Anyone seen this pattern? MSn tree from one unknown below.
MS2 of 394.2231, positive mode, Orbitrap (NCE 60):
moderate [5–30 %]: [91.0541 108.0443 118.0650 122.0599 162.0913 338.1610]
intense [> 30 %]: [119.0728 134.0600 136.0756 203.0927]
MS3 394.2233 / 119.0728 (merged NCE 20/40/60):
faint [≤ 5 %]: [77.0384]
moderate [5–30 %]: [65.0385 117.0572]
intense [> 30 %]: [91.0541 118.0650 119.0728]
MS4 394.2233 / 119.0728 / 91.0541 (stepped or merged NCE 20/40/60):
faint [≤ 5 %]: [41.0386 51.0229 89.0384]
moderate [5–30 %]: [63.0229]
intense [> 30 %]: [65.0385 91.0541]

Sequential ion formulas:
C22H28N5O2+, minus C14H19N4O2 gives C8H9N+, minus CH2N gives C7H7+
1. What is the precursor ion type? [M+H]+
2. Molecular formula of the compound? C22H27N5O2
3. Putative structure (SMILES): CCC(C)n1ncn(-c2ccc(N3CCN(c4ccc(O)cc4)CC3)cc2)c1=O
